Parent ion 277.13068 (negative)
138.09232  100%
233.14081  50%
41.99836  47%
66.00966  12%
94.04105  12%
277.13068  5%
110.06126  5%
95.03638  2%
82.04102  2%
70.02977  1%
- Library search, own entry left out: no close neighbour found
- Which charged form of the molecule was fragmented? [M-H]-
- Candidate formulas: C13H18N4O3 (+0.2 ppm), C11H20F2N4S (+1.0 ppm), C13H26O2S2 (+1.9 ppm), C8H19ClN8O (+3.3 ppm), C8H18F4N4O2 (+4.9 ppm); 6 CHNOPSFCl formulas within 5 ppm
- Give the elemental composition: C13H18N4O3
- Assign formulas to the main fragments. 233.14081 C12H17N4O-, 138.09232 C8H12NO-, 110.06126 C6H8NO-, 94.04105 C4H4N3-, 66.00966 C2N3-, 41.99836 CNO-
- Do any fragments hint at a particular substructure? 41.99836 = cyanate
- Molecular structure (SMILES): Cn1ncc(CNC(=O)C2(C(=O)O)CC3(CCC3)C2)n1
- Instrument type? Orbitrap ID-X, MSn scans merged into one pseudo-MS2
- CE: stepped or merged NCE 15/20/40/60
